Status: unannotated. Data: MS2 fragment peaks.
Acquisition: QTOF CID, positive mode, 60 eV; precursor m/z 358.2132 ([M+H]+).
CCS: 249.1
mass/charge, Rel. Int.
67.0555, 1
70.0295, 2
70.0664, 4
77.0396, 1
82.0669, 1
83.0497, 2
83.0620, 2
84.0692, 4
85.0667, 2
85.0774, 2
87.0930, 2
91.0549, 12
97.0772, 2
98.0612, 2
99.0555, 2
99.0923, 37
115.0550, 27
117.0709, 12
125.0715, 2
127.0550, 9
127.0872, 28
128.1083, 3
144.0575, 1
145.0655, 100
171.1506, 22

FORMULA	C20H27N3O3
SMILES	Cc1c(CNC(=O)N2CCN(CC3CCOC3)CC2)oc2ccccc12
